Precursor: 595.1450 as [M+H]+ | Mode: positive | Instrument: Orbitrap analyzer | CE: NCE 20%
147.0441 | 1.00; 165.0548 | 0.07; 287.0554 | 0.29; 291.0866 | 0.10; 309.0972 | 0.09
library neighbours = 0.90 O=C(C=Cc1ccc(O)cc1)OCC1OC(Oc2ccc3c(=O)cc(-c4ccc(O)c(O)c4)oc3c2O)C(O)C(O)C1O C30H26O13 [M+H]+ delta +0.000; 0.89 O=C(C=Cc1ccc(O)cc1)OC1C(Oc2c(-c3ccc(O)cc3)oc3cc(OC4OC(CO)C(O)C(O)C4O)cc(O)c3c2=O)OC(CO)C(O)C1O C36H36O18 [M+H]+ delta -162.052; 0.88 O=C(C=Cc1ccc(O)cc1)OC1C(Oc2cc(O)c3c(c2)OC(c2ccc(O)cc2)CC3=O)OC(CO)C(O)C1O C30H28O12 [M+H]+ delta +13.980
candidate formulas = C19H22F4N10O6S (-0.6 ppm), C30H26O13 (+0.6 ppm), C18H29F3N6O9S2 (-2.1 ppm), C15H32ClF4N8O4PS2 (+4.5 ppm), C29H25Cl2FN6O3 (+4.7 ppm); 472 CHNOPSFCl formulas within 5 ppm
formula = C30H26O13
fragments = 309.0972 C15H17O7+; 291.0866 C15H15O6+; 287.0554 C15H11O6+; 165.0548 C9H9O3+; 147.0441 C9H7O2+
diagnostic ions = 147.0441 = coumaroyl acylium
np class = Shikimates and Phenylpropanoids; Flavonoids
name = Tiliroside
smiles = O=C(C=Cc1ccc(O)cc1)OCC1OC(Oc2c(-c3ccc(O)cc3)oc3cc(O)cc(O)c3c2=O)C(O)C(O)C1O
reported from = Quercus ilex, Phlomoides spectabilis, Pteridium aquilinum and 43 more
